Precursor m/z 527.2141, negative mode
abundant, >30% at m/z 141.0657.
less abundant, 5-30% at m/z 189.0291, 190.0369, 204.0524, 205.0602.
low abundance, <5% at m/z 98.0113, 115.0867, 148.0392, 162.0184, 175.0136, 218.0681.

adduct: [M+HCOO]-
candidate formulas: C19H31N8O5P (+0.8 ppm), C21H35FO11 (-0.9 ppm), C25H30N4O6 (-1.3 ppm), C24H38Cl2F2O3 (-1.5 ppm), C18H32F6N4O2S (+1.8 ppm); 123 CHNOPSFCl formulas within 5 ppm
formula: C25H30N4O6
smiles: c1(=O)c2cc(OC)c(OC)cc2ncn1CC(=O)NC(C(=O)NCCc1ccc(O)cc1)C(C)C
instrument: Orbitrap ID-X
collision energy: NCE 60%
